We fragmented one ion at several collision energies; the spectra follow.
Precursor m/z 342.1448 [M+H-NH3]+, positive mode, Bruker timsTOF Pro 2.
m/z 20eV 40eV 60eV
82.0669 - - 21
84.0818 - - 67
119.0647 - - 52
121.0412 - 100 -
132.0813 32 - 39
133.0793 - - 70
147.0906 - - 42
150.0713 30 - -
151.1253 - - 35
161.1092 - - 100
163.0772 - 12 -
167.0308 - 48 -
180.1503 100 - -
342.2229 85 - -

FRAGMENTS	163.0772 C10H11O2+, 132.0813 C9H10N+, 121.0412 C6H5N2O+, 82.0669 C5H8N+
FORMULA	C18H22N4O4
SMILES	COc1ccc(OCCC(=O)N2CCc3c(cnn3C)C2C(N)=O)cc1
